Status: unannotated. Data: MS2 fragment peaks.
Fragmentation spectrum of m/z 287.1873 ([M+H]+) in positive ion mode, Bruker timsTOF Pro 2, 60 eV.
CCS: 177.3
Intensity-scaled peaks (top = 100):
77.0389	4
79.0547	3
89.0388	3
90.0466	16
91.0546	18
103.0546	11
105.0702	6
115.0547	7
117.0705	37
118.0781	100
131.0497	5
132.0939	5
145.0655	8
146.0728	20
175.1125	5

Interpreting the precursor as [M+H]+ gives M = 287.1873 - 1.0073, i.e. 286.1800 Da.
With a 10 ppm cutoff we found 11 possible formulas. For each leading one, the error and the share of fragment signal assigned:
C13H23FN4O2 -1.7 ppm, 69%
C16H22N4O +2.3 ppm, 100%
C14H27N2O2P -3.5 ppm, 61%
C9H19FN10 +7.7 ppm, 82%
C13H26N4OS -9.5 ppm, 61%
The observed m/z 145.0655 matches C10H9O+, which is contained in C16H22N4O and absent from C9H19FN10.
Record: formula C16H22N4O; mass accuracy +2.3 ppm; RDBE 8; chosen by fragment support.
Interpreting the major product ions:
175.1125 C12H15O+, loss of C4H8N4
145.0655 C10H9O+, loss of C6H14N4
132.0939 C10H12+, loss of C6H11N4O
118.0781 C9H10+, loss of C7H13N4O
117.0705 C9H9+, loss of C7H14N4O
115.0547 C9H7+, loss of C7H16N4O
77.0389 C6H5+, loss of C10H18N4O; phenyl
Record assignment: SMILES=O=C(Nc1nncn1CC)c1ccc(C(C)(C)CC)cc1; formula=C16H22N4O
